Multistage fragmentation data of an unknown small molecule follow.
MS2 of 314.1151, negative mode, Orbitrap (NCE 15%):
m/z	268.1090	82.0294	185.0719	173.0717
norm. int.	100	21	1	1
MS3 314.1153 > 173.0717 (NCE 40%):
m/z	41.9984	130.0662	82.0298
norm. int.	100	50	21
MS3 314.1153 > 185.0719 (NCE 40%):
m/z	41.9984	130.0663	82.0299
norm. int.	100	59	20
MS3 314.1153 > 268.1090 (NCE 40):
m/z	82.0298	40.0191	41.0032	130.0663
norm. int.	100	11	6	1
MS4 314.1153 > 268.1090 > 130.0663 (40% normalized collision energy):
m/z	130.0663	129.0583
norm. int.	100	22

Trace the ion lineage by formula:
C16H16N3O4- -(C6H7NO3)-> C10H9N2O-
C16H16N3O4- -(C5H7NO3)-> C11H9N2O-
C16H16N3O4- -(CH2O2)-> C15H14N3O2- -(C6H6N2O2)-> C9H8N-
Adduct	[M+HCOO]-
Formula	C15H15N3O2
Smiles	Cc1ccc2[nH]c(C(=O)NCc3cc(C)on3)cc2c1
